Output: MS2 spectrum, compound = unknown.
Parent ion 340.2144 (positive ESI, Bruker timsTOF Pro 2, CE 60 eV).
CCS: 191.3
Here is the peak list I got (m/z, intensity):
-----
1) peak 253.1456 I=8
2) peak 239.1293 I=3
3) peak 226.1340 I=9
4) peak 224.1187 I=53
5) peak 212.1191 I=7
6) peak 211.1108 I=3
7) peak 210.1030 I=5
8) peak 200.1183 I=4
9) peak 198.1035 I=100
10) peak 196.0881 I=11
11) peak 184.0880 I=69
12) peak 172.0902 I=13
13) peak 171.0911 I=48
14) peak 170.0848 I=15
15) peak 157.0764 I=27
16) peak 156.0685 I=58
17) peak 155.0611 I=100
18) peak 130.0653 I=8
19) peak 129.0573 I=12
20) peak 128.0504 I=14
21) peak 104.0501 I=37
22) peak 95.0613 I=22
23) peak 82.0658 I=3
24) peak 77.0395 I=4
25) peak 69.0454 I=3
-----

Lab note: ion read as [M+H]+, so M = 340.2144 - 1.0073 = 339.2071 Da.
A 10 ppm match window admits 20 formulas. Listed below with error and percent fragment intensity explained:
C16H26FN5O2 +0.2 ppm, 28%
C17H30N3O2P -1.3 ppm, 29%
C15H33NO5S -2.4 ppm, 27%
C19H25N5O +3.6 ppm, 100%
C11H29N7O3S +5.5 ppm, 54%
The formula C19H25N5O best accounts for the observed fragments, at +3.6 ppm and RDBE 10.
What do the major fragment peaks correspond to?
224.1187 C14H14N3+, loss of C5H12N2O
198.1035 C12H12N3+, loss of C7H14N2O
184.0880 C11H10N3+, loss of C8H16N2O
156.0685 C10H8N2+, loss of C9H18N3O
155.0611 C10H7N2+, loss of C9H19N3O
Matched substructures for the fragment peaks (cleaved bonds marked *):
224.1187 *CCN(CC*)c1ccnc(-c2ccccc2)n1
156.0685 *c1ccnc(-c2ccccc2)n1
155.0611 *c1ccnc(-c2ccccc2)n1
Formula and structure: C19H25N5O; N1(c2ccnc(-c3ccccc3)n2)CCN(CC(=O)NCCC)CC1
